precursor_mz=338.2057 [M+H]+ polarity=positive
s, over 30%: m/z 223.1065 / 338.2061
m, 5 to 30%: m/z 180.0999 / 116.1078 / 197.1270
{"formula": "C15H26F3N3O2", "smiles": "O=C(NCC1CCN(CC(F)(F)F)CC1)NC1CCC(O)CC1", "instrument": "Bruker timsTOF Pro 2", "collision_energy": "20 eV", "ccs": "182.2"}
